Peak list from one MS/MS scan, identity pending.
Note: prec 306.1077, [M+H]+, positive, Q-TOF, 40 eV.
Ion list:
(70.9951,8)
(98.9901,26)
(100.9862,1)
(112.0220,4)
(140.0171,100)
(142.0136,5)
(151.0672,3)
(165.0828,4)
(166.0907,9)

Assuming [M+H]+, subtracting the adduct gives 306.1077 - 1.0073 = 305.1004 Da for the neutral.
formula_candidates=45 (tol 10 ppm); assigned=C15H16FN3OS; error=+2.0 ppm; rdbe=9
Working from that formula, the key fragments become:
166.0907 C9H11FN2+, loss of C6H6NOS
165.0828 C9H10FN2+, loss of C6H7NOS
140.0171 C6H6NOS+, loss of C9H11FN2
112.0220 C5H6NS+, loss of C10H11FN2O
Structural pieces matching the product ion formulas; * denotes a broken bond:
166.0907 *N1CCN(C)c2ccc(F)cc21
165.0828 *N1CCN(C)c2ccc(F)cc21
140.0171 *C(=O)c1nc(C)sc1C
112.0220 *c1nc(C)sc1C
The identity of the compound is Cc1nc(C(=O)N2CCN(C)c3ccc(F)cc32)c(C)s1, formula C15H16FN3OS.
